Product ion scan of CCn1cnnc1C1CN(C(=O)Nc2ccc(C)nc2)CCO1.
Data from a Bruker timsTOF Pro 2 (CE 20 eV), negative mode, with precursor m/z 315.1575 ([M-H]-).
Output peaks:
abundant (30-100%): 84.0461 107.0615 151.0987 181.1098 315.1587. less abundant (5-30%): 82.0415 138.0670 153.0781. low abundance (0-5%): 66.0354 123.0671 163.0990 176.0828 218.0926.
CCS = 177.9
